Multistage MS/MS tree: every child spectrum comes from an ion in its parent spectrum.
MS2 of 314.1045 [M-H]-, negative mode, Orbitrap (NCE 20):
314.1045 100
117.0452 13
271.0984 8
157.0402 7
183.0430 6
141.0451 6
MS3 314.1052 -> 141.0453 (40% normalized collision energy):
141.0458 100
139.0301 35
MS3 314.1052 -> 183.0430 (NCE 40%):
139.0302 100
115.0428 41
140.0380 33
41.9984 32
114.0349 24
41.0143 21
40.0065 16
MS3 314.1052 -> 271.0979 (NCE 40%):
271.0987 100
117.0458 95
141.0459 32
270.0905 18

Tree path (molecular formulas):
C18H12N5O- -(C8H7N2)-> C10H5N3O-
C18H12N5O- -(CHNO)-> C17H11N4-
FORMULA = C18H13N5O
SMILES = c1cc(-c2nc(Cn3cnc4ccccc43)no2)c2[nH]ccc2c1
